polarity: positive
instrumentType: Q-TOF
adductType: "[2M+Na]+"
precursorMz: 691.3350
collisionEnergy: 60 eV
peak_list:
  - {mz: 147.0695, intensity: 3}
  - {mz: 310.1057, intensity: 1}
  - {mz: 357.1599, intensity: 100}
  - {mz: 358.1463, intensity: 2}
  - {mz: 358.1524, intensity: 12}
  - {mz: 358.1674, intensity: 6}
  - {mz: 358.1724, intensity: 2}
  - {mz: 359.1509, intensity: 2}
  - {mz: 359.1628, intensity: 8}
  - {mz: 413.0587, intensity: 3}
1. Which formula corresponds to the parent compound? C18H26N2O2S
